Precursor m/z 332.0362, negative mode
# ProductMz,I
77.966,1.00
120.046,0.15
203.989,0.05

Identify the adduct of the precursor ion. [M-H]-. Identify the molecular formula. C13H16ClNO5S. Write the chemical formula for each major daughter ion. 203.989 C7H7ClNO2S-; 77.966 NO2S-. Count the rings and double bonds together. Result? 6. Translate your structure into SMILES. c1(S(=O)(=O)NC2(CC(=O)O)CCOC2)c(C)cccc1Cl. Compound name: 2-[3-(2-chloro-6-methylbenzenesulfonamido)oxolan-3-yl]acetic acid. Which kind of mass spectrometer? Bruker timsTOF Pro 2. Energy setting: 60 eV. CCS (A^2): 165.3.
